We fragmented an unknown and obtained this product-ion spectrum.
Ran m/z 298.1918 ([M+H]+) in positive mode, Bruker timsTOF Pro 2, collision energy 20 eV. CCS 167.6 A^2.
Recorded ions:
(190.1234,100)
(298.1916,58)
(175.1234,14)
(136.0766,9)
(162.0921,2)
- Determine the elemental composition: C18H23N3O
- Report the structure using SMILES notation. COc1ccccc1N1CCC(Nc2cc(C)ccn2)CC1
